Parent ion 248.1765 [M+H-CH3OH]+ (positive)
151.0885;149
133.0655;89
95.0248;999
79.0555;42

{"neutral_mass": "279.1947", "formula": "C15H25N3O2", "smiles": "COC1(C(C)NC(=O)c2cnn(CC(C)C)c2)CCC1", "instrument": "Bruker timsTOF Pro 2", "collision_energy": "40 eV", "ccs": "161.8"}
